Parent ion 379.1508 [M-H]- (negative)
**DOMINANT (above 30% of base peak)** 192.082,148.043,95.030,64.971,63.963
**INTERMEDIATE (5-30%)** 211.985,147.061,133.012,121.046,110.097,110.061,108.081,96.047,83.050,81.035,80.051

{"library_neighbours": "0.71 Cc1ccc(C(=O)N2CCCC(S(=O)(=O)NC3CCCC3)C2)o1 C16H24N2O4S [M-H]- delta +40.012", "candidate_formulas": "C19H25FN2O3S (+2.9 ppm), C16H29FN2O3S2 (-6.0 ppm), C16H21FN6O4 (-7.2 ppm), C17H24F4N2OS (+9.3 ppm); 104 CHNOPSFCl formulas within 10 ppm", "formula": "C19H25FN2O3S", "precursor_ion": "C19H24FN2O3S-", "groups": "amide, sulfonamide, benzene ring, aryl fluoride", "smiles": "O=C(C1CCC1c1ccc(F)cc1)N1CC(S(=O)(=O)NC2CCCC2)C1", "instrument": "Bruker timsTOF Pro 2", "collision_energy": "60 eV", "ccs": "190.1"}
